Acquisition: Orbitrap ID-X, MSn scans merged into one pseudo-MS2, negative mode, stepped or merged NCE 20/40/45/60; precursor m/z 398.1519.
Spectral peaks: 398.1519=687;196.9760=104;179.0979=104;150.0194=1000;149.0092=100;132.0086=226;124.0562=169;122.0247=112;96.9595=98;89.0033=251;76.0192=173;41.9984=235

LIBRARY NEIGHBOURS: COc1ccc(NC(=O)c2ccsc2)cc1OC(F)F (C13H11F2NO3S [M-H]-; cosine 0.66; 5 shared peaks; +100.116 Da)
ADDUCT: [M-H]-
CANDIDATE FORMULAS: C21H22FN3O4 (-0.6 ppm), C14H28ClFN5O3P (-2.6 ppm), C15H28Cl2FN5O2 (-3.1 ppm), C22H18FN7 (-4.0 ppm); 61 CHNOPSFCl formulas within 5 ppm
FORMULA: C21H22FN3O4
FRAGMENTS: 150.0194 C7H4NO3-, 89.0033 C6HO-, 41.9984 CNO-
DIAGNOSTIC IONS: 41.9984 = cyanate
GROUPS: amide; aniline nitrogen; benzene ring; piperazine; aryl fluoride
SMILES: O1c2ccc(NC(=O)C(=O)N3CCN(c4ccc(F)cc4)CC3)cc2OC1(C)C
